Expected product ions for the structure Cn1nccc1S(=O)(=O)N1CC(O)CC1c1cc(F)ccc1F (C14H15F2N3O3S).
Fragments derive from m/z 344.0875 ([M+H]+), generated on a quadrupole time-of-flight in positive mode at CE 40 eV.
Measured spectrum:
>30%: [145.008	204.045	83.061 [C4H7N2+]	147.024]
5-30%: [82.053 [C4H6N2+]	97.040	81.046	180.063 [C10H8F2N+]	344.089 [C14H16F2N3O3S+]	133.046	153.052 [C9H7F2+]	160.057	326.077 [C14H14F2N3O2S+]]
<5%: [165.052 [C10H7F2+]	127.036 [C7H5F2+]	141.052 [C8H7F2+]	163.018	174.034	93.996 [CH4NO2S+]	162.034]
CCS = 167.9
